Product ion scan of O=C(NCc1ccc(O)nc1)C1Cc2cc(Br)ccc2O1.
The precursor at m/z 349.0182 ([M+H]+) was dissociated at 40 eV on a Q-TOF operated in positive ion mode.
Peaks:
strong (>30%): 108.044 [C6H6NO+]
medium (5-30%): 151.050 [C7H7N2O2+] 118.041 [C8H6O+] 80.049 [C5H6N+]
weak (<5%): 349.017 [C15H14BrN2O3+] 213.077 196.960 [C8H6BrO+] 123.055 [C6H7N2O+] 96.044 [C5H6NO+]
CCS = 165.8
